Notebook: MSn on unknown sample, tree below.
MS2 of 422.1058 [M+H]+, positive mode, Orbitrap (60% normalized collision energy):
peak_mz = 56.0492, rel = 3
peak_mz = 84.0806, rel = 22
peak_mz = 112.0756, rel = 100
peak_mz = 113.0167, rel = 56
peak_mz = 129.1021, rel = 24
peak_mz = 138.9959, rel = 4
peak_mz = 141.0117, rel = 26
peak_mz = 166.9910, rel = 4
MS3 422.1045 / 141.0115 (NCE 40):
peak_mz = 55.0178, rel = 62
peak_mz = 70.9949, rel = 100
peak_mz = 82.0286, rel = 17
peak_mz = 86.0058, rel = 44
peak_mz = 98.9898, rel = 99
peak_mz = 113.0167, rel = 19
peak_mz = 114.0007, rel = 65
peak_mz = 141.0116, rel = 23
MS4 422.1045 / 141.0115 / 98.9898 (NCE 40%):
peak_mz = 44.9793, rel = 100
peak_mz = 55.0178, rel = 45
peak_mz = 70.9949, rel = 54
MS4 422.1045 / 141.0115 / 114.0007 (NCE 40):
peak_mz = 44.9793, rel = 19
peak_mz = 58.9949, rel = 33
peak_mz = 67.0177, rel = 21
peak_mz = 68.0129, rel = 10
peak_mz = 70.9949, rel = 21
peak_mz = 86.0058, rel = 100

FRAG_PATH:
C18H21ClN5O3S+, minus C13H16ClN3O2 gives C5H5N2OS+, minus CH2N2 gives C4H3OS+
C18H21ClN5O3S+, minus C13H16ClN3O2 gives C5H5N2OS+, minus CHN gives C4H4NOS+
From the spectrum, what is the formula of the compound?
C18H20ClN5O3S
SMILES:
NC(=O)C1CCN(C(=O)Cc2csc(NC(=O)Nc3ccc(Cl)cc3)n2)CC1
Proper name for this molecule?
1-[2-(2-{[(4-CHLOROPHENYL)CARBAMOYL]AMINO}-1,3-THIAZOL-4-YL)ACETYL]PIPERIDINE-4-CARBOXAMIDE
